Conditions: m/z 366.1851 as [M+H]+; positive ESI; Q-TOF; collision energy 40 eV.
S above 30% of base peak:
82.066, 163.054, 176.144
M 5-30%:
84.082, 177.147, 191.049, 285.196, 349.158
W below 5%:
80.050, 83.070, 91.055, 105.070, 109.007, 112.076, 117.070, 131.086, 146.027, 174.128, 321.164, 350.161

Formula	C18H27N3O3S
Groups	amide; sulfonamide; benzene ring; piperidine
Name	4-(4-phenylazepane-1-carbonyl)piperidine-1-sulfonamide
Smiles	C(=O)(C1CCN(S(N)(=O)=O)CC1)N1CCCC(c2ccccc2)CC1
